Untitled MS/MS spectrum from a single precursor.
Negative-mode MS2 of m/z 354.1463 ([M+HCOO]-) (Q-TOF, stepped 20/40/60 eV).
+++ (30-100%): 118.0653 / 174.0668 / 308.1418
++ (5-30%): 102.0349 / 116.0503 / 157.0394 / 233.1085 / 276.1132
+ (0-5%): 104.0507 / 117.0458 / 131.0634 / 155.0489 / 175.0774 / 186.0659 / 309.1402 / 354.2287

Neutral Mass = 309.1477
Precursor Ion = C19H20N3O4-
Fragments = 308.1418 C18H18N3O2-; 131.0634 C8H7N2-; 116.0503 C8H6N-; 102.0349 C7H4N-
Neutral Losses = CH2O2 (formic acid from the adduct) to 308.1418
Formula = C18H19N3O2
Rdbe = 11
Groups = methoxy; nitrile; urea; benzene ring
Smiles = c1cc(C#N)ccc1CNC(=O)NCC(OC)c1ccccc1
Name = 3-[(4-cyanophenyl)methyl]-1-(2-methoxy-2-phenylethyl)urea
